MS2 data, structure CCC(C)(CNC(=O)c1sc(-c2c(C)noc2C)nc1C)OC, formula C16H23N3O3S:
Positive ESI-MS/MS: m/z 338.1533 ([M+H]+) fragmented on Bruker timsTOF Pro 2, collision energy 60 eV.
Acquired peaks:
mz <- c(70.996, 81.045, 98.007, 100.022, 107.061, 110.007, 112.022, 123.056, 126.038, 137.017, 138.025, 140.017, 151.033, 165.012, 179.028, 193.044)
I <- c(0.208, 0.359, 0.906, 0.148, 0.305, 0.403, 0.296, 0.567, 0.186, 0.159, 0.223, 1.000, 0.790, 0.302, 0.193, 0.469)
Ion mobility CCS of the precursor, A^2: 186.1
